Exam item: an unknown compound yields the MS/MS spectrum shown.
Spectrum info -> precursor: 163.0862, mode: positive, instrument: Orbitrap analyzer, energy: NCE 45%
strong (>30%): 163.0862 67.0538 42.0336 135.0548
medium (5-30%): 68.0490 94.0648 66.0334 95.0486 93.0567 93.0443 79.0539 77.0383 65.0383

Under [M+H-H2O]+, neutral M equals 163.0862 + 17.0033 = 180.0895 Da.
5 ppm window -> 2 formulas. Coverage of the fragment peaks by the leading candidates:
C9H12N2O2 -2.2 ppm, 100%
The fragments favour C9H12N2O2 (-2.2 ppm; RDBE 5).
Sub-formulas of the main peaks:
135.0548 C7H7N2O+, loss of ethylene (C2H4)
93.0567 C6H7N+, loss of C3H4NO
93.0443 C5H5N2+, loss of C4H6O
Annotated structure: 1-METHYL-4,5,6,7-TETRAHYDRO-1H-INDAZOLE-3-CARBOXYLIC ACID (C9H12N2O2), Cn1nc(C(=O)O)c2c1CCCC2
